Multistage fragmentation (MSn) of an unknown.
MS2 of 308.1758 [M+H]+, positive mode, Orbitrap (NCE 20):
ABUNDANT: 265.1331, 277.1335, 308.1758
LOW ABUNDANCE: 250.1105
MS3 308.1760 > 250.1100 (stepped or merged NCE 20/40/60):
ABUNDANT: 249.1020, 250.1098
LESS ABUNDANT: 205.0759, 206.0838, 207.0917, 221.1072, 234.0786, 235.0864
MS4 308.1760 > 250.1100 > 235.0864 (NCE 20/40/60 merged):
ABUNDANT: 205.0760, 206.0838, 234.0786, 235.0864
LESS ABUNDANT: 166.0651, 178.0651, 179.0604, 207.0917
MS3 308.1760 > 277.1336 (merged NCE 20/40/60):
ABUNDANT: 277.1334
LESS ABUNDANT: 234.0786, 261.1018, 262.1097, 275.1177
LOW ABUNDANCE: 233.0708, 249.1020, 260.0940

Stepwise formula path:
C19H22N3O+ -(C3H8N)-> C16H14N2O+ -(CH3)-> C15H11N2O+
C19H22N3O+ -(CH5N)-> C18H17N2O+
- Determine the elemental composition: C19H21N3O
- How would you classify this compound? Organoheterocyclic compounds > Benzazepines
- What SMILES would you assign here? CN1CCC(=C2c3ccccc3CCn3c(C=O)cnc32)CC1
- What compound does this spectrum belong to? Alcaftadine
